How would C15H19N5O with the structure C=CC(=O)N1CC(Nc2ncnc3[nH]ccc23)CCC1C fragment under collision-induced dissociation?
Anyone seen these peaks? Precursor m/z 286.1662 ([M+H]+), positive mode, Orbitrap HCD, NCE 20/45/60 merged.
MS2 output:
S (over 30%): 286.167 [C15H20N5O+] / 98.096 [C6H12N+]
M (5 to 30%): 215.130 [C12H15N4+] / 159.067 [C8H7N4+] / 152.107 [C9H14NO+] / 55.018 [C3H3O+] / 56.049 [C3H6N+] / 81.070 [C6H9+]
W (up to 5%): 55.054 [C4H7+] / 44.049 [C2H6N+] / 135.066 [C6H7N4+] / 98.060 [C5H8NO+]
